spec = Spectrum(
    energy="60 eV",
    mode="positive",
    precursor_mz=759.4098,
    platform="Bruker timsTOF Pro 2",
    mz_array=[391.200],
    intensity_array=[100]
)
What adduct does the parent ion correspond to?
[2M+Na]+
Provide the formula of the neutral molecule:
C22H28N2O3
